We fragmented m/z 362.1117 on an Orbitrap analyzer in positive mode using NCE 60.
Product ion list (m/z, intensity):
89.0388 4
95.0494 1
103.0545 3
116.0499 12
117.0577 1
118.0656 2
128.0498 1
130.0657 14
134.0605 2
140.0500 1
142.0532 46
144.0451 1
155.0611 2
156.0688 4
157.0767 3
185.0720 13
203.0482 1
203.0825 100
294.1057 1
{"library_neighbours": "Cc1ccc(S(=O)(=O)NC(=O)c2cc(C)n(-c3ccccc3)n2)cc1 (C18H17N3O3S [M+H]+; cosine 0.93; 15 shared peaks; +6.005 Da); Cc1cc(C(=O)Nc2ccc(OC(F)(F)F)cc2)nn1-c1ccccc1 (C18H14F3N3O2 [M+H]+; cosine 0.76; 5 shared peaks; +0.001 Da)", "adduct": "[M+H]+", "candidate_formulas": "C18H14F3N3O2 (+1.7 ppm), C16H11N9O2 (+2.4 ppm), C10H21F2N5O3S2 (-2.7 ppm), C8H15F4N9OS (-3.4 ppm); 52 CHNOPSFCl formulas within 5 ppm", "formula": "C18H14F3N3O2", "smiles": "Cc1cc(C(=O)Nc2ccc(OC(F)F)c(F)c2)nn1-c1ccccc1"}
